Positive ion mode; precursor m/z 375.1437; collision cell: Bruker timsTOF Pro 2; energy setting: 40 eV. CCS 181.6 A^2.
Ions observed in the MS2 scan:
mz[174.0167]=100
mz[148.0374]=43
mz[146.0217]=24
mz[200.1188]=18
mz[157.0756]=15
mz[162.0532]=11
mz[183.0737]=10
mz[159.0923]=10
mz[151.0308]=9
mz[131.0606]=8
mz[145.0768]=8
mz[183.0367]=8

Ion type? [M+H]+. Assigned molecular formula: C19H17F3N4O. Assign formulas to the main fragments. 200.1188 C12H14N3+; 183.0367 C8H5F2N2O+; 174.0167 C7H3F3NO+; 157.0756 C10H9N2+; 151.0308 C7H4FN2O+; 148.0374 C6H5F3N+; 146.0217 C6H3F3N+; 131.0606 C8H7N2+. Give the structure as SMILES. N#Cc1ccccc1N1CCCN(C(=O)c2ccncc2C(F)(F)F)CC1. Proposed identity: 2-{4-[3-(trifluoromethyl)pyridine-4-carbonyl]-1,4-diazepan-1-yl}benzonitrile.
